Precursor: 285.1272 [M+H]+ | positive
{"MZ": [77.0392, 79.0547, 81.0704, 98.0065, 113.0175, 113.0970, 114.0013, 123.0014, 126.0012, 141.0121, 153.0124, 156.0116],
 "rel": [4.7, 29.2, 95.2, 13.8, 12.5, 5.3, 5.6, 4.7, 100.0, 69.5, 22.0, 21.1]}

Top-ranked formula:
C13H20N2O3S
Annotation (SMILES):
COCc1ncsc1C(=O)NC1CCCCC1OC
Which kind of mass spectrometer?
Bruker timsTOF Pro 2
CE:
40 eV
Collision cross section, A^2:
160.7
